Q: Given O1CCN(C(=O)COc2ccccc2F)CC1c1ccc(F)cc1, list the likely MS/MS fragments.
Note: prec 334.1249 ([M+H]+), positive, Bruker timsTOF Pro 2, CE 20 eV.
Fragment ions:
334.126 Th, 1.00 "C18H18F2NO3+"
194.098 Th, 0.38 "C11H13FNO+"
164.088 Th, 0.22
182.098 Th, 0.21 "C10H13FNO+"
197.061 Th, 0.17 "C10H10FO3+"
125.040 Th, 0.07 "C7H6FO+"
223.101 Th, 0.07 "C12H14FNO2+"
306.130 Th, 0.04 "C17H18F2NO2+"
180.082 Th, 0.04 "C10H11FNO+"
181.089 Th, 0.03
123.061 Th, 0.03 "C8H8F+"
196.077 Th, 0.02
